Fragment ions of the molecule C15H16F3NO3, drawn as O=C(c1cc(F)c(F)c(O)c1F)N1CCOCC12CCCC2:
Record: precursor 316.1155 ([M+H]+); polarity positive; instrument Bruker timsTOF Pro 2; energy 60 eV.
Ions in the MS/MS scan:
intense, > 30 %: 175.001; 147.006; 119.011
moderate, 5–30 %: 79.055; 68.995
faint, ≤ 5 %: 174.018; 126.016; 81.070
